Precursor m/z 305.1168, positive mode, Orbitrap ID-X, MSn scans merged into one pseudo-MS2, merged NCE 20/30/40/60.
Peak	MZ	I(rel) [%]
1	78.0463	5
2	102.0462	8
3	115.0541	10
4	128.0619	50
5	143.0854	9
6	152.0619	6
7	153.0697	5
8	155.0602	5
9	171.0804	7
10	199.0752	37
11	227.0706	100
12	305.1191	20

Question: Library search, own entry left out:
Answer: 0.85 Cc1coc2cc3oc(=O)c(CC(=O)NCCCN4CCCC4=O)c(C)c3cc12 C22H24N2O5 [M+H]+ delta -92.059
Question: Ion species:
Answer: [M+H]+
Question: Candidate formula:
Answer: C20H16O3
Question: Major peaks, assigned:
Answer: 227.0706 C14H11O3+; 199.0752 C13H11O2+; 171.0804 C12H11O+
Question: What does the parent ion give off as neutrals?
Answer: C6H6 (benzene) to 227.0706
Question: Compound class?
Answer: Coumarins and derivatives
Question: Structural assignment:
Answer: c1cccc(Cc2c(C)c3cc4c(C)coc4cc3oc2=O)c1
